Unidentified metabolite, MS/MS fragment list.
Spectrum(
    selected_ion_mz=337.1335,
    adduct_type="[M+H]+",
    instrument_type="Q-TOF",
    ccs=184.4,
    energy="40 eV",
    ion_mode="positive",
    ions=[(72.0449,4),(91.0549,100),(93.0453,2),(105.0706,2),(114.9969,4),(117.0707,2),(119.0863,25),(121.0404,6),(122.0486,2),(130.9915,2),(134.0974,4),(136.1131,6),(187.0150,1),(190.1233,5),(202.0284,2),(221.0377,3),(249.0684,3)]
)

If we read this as [M+H]+, the neutral should be 337.1335 - 1.0073 = 336.1262 Da.
Of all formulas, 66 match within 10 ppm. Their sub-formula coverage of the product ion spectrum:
C15H20N4O3S +1.8 ppm, 100%
C13H22FN2O5P +3.5 ppm, 100%
C12H18F2N4O5 +5.0 ppm, 100%
Both C15H20N4O3S and C12H18F2N4O5 annotate the same product ions, yet the formula is C15H20N4O3S (+1.8 ppm, RDBE 8).
The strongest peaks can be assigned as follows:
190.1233 C12H16NO+, loss of C3H5N3O2S
136.1131 C9H14N+, loss of C6H7N3O3S
134.0974 C9H12N+, loss of C6H9N3O3S
121.0404 C6H5N2O+, loss of C9H16N2O2S
119.0863 C9H11+, loss of C6H10N4O3S
91.0549 C7H7+, loss of C8H14N4O3S; benzyl/tropylium
72.0449 C3H6NO+, loss of C12H15N3O2S
Fragment-to-structure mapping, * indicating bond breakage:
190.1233 *CCC(=O)NCC(C)c1ccccc1
136.1131 *NCC(C)c1ccccc1
134.0974 *NCC(C)c1ccccc1
121.0404 *C(=O)CCn1cc(*)cn1
Annotated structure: N-(2-phenylpropyl)-3-(4-sulfamoyl-1H-pyrazol-1-yl)propanamide (C15H20N4O3S), C(CC(=O)NCC(C)c1ccccc1)n1cc(S(N)(=O)=O)cn1
